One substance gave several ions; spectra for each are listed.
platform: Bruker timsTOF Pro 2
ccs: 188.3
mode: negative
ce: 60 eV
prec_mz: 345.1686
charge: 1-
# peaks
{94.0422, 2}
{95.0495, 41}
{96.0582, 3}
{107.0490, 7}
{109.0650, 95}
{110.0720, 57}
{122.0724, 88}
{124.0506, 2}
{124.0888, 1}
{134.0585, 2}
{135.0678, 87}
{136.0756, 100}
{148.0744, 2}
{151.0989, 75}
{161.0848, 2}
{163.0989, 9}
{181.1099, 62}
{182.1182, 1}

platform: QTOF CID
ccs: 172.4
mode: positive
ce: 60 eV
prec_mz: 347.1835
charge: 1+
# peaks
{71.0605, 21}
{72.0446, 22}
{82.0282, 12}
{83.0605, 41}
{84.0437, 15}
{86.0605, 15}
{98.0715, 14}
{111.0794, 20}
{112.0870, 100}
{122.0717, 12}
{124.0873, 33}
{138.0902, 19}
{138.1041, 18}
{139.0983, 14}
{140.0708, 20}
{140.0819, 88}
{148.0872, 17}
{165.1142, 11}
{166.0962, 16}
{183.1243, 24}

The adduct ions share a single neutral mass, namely 346.1759 from 345.1686 as [M-H]-; 346.1762 from 347.1835 as [M+H]+.
formula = C16H22N6O3
fragments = from the [M-H]- precursor, 181.1099 C8H13N4O-, 151.0989 C7H11N4-, 135.0678 C6H7N4-, 122.0724 C6H8N3-, 110.0720 C5H8N3-
smiles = CCc1n[nH]c(C2CN(C(=O)CCc3nc(C4CC4)no3)CCO2)n1
